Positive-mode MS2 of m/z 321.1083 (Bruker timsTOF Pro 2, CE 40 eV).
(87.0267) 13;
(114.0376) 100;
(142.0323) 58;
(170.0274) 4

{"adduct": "[M+H]+", "formula": "C13H18F2N2O3S", "precursor_ion": "C13H19F2N2O3S+", "fragments": "170.0274 C7H8NO2S+, 142.0323 C6H8NOS+, 114.0376 C5H8NS+", "smiles": "Cc1sc(=O)n(CC(=O)NC2CCCC(F)(F)C2O)c1C"}
